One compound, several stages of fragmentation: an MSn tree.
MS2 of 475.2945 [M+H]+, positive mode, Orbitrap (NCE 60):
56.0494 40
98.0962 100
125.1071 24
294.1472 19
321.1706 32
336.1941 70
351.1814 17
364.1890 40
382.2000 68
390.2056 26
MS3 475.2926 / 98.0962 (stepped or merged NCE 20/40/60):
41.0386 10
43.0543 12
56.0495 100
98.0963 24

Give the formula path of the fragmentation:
C26H35N8O+, minus C20H23N7O gives C6H12N+
1. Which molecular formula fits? C26H34N8O
2. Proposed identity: Lerociclib
3. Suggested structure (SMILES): CC(C)N1CCN(c2ccc(Nc3ncc4cc5n(c4n3)C3(CCCCC3)CNC5=O)nc2)CC1
